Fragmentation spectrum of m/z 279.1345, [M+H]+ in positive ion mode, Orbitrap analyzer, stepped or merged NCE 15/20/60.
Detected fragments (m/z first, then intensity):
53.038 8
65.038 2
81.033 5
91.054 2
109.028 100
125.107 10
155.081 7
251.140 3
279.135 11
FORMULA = C14H18N2O4
SMILES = CCCN(C(=O)c1occc1C)C1CC(=O)N(C)C1=O
